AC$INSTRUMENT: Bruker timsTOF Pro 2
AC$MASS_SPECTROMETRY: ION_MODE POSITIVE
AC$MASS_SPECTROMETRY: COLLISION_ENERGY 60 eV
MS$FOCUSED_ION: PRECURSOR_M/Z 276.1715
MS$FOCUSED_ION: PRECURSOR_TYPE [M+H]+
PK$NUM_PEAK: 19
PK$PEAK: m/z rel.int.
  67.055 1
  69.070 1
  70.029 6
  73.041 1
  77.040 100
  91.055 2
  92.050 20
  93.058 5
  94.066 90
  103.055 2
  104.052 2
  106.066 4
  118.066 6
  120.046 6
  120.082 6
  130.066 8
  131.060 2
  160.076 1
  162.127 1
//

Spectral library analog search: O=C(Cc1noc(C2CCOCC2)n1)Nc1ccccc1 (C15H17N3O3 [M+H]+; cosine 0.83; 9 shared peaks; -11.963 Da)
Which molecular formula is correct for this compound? C15H21N3O2
Fingerprint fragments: 77.040 = phenyl
Groups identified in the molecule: amide, urea, benzene ring
Compound: 3-(carbamoylamino)-N-(cyclobutylmethyl)-N-phenylpropanamide
Can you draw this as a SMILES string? NC(=O)NCCC(=O)N(CC1CCC1)c1ccccc1
